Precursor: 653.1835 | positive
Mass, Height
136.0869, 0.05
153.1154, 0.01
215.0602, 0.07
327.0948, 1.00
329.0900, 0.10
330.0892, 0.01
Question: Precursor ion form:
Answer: [2M+H]+
Question: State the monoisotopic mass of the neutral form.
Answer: 326.0871
Question: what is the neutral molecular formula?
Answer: C13H18N4O2S2
Question: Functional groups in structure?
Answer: sulfonamide, thiophene
Question: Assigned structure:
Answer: C1CC1n1c(C)nnc1CNS(=O)(=O)c1cc(C)c(C)s1
Question: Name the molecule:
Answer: N-[(4-cyclopropyl-5-methyl-4H-1,2,4-triazol-3-yl)methyl]-4,5-dimethylthiophene-2-sulfonamide
Question: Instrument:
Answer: Bruker timsTOF Pro 2
Question: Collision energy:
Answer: 40 eV
Question: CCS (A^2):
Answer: 249.4
